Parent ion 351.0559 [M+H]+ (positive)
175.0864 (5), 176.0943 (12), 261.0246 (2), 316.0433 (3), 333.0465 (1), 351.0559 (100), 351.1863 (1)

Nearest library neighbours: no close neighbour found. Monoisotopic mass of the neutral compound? 350.0492. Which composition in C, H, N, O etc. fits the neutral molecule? C16H15ClN2O3S. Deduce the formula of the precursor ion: C16H16ClN2O3S+. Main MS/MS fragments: 176.0943 C10H12N2O+, 175.0864 C10H11N2O+. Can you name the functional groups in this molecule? lactam; aniline nitrogen; sulfonamide; benzene ring; aryl chloride. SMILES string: O=C1CCCN1c1cccc(NS(=O)(=O)c2cccc(Cl)c2)c1. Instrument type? Orbitrap ID-X. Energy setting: NCE 20.
